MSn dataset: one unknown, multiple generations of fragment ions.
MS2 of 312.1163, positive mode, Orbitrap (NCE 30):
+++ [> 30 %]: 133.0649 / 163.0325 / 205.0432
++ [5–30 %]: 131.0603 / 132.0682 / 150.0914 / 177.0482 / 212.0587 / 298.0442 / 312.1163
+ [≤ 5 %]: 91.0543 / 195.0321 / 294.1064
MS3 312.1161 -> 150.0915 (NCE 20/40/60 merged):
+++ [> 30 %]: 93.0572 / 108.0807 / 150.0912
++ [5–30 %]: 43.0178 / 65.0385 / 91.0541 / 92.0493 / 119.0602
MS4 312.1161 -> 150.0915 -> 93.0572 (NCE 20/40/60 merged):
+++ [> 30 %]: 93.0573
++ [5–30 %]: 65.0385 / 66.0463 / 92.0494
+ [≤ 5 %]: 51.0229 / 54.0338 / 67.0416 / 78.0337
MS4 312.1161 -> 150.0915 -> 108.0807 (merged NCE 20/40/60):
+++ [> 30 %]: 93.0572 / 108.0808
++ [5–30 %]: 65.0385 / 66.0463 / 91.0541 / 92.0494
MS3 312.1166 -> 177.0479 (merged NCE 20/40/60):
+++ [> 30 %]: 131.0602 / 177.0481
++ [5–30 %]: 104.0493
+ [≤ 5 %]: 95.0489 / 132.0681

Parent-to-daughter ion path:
C17H18N3OS+ -(C8H6N2S)-> C9H12NO+ -(C3H5O)-> C6H7N+
C17H18N3OS+ -(C8H6N2S)-> C9H12NO+ -(C2H2O)-> C7H10N+
C17H18N3OS+ -(C8H9NO)-> C9H9N2S+
Adduct: [M+H]+
Formula: C17H17N3OS
Smiles: c1(NC(=O)CSCc2nc3ccccc3[nH]2)ccc(C)cc1
Name: 2-[(1H-benzimidazol-2-ylmethyl)sulfanyl]-N-(4-methylphenyl)acetamide
